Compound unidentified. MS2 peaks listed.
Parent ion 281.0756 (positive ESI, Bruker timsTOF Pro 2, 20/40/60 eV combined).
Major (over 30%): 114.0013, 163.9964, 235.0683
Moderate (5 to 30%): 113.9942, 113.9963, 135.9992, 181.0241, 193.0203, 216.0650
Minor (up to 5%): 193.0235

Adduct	[M+H]+
Formula	C10H11F3N2O4
Smiles	CCCC(NC(=O)c1ncoc1C(F)(F)F)C(=O)O
